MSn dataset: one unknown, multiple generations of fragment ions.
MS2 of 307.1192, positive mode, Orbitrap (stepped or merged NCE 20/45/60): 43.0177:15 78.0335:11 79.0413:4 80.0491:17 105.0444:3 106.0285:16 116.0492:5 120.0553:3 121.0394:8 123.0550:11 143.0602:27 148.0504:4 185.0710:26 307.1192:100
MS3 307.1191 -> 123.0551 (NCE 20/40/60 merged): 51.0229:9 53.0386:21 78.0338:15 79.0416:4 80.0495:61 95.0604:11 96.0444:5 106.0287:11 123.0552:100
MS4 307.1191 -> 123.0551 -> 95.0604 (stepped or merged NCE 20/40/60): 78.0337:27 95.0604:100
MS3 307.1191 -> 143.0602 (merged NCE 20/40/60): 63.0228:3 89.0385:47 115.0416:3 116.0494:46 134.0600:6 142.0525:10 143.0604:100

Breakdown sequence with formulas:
C17H15N4O2+ -(C11H8N2O)-> C6H7N2O+ -(CO)-> C5H7N2+
C17H15N4O2+ -(C8H8N2O2)-> C9H7N2+
Adduct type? [M+H]+
Give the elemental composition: C17H14N4O2
Tentative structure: c1cnccc1C(=O)NN=Cc1c[nH]c2ccc(C(C)=O)cc12
What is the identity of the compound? N'-[(5-acetyl-1H-indol-3-yl)methylene]isonicotinohydrazide
